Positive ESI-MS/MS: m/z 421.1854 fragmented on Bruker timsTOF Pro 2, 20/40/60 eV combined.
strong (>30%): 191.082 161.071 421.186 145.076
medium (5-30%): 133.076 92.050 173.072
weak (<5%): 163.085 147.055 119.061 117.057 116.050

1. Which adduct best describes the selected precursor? [M+H]+
2. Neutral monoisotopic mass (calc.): 420.1773
3. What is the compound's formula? C21H23F3N4O2
4. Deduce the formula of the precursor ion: C21H24F3N4O2+
5. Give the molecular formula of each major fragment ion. 191.082 C10H11N2O2+, 161.071 C9H9N2O+, 145.076 C9H9N2+
6. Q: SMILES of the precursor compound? O=C(c1cccnc1N1CCOCC1)N1CCN(c2cccc(C(F)(F)F)c2)CC1
